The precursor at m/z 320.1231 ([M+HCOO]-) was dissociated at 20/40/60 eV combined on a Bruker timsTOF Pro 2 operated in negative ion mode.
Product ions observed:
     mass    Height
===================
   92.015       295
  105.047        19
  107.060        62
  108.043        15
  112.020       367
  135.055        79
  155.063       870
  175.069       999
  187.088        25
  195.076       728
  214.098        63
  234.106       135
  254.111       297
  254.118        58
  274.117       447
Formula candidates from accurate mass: C12H16F3N3O (+1.3 ppm), C9H17F4N3O2 (-2.9 ppm), C15H15F2N3 (+5.4 ppm); 16 CHNOPSFCl formulas within 10 ppm
Anyone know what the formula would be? C12H16F3N3O
What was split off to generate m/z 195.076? C6H7NO2
Structural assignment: CN1CC(C(=O)NCc2ccc[nH]2)C(C(F)(F)F)C1
